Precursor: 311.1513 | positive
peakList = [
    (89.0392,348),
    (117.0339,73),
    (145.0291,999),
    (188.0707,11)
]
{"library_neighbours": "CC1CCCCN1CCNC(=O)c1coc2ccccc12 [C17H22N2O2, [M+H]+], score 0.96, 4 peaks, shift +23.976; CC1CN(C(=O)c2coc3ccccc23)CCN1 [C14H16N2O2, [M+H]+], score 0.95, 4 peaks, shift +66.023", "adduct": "[M+H]+", "neutral_mass": "310.1430", "candidate_formulas": "C10H18N10S (+1.2 ppm), C14H27FO2S2 (+1.2 ppm), C16H23ClN2O2 (-2.5 ppm), C17H18N4O2 (+3.4 ppm), C13H23FO7 (+4.0 ppm); 32 CHNOPSFCl formulas within 10 ppm", "formula": "C17H18N4O2", "fragments": "145.0291 C9H5O2+, 117.0339 C8H5O+, 89.0392 C7H5+", "smiles": "Cn1cc(C2CNCCN2C(=O)c2coc3ccccc23)cn1", "instrument": "Bruker timsTOF Pro 2", "collision_energy": "60 eV", "ccs": "176.3"}
